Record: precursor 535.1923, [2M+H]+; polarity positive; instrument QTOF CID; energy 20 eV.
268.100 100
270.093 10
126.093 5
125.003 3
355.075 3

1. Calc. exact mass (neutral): 267.0929
2. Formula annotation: C13H17NO3S
3. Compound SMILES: Cc1cscc1C(=O)N(CC(C)C(=O)O)C1CC1
